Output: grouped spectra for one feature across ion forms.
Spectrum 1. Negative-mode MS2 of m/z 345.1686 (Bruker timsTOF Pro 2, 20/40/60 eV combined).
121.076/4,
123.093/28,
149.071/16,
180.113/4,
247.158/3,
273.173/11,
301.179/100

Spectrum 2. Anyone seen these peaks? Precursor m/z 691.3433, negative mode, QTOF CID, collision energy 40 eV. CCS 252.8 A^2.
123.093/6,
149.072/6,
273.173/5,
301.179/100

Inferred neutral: 346.1759 from 345.1686 as [M-H]-, 346.1753 from 691.3433 as [2M-H]-
Q: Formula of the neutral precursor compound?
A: C16H22N6O3
Q: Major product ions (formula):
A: from the [M-H]- precursor, 301.179 C15H21N6O-; 180.113 C9H14N3O-; 149.071 C8H9N2O-; 123.093 C7H11N2-; 121.076 C7H9N2-
Q: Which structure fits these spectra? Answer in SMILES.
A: Cc1nn(C)cc1CCC(=O)N1CCCC(n2cc(C(=O)O)nn2)C1
